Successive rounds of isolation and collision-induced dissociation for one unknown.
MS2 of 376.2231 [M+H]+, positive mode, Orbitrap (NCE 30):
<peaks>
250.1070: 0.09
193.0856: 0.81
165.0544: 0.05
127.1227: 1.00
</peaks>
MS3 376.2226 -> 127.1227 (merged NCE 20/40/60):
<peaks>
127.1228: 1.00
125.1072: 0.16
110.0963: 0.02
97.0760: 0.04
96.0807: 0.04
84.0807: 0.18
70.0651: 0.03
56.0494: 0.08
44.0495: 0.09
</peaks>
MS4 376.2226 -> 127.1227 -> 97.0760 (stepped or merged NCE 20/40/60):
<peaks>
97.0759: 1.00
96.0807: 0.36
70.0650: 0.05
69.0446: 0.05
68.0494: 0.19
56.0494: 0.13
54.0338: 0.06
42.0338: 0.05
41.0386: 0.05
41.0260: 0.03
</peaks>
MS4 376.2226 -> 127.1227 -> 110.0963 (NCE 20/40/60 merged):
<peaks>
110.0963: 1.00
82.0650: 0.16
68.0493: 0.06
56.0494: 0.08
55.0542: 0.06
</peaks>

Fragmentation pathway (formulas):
C20H30N3O4+ -(C13H15NO4)-> C7H15N2+ -(C2H6)-> C5H9N2+
C20H30N3O4+ -(C13H15NO4)-> C7H15N2+ -(H3N)-> C7H12N+
formula: C20H29N3O4
smiles: CCOc1ccc(C(=O)NCC(=O)N2CCN3CCCC3C2)cc1OCC
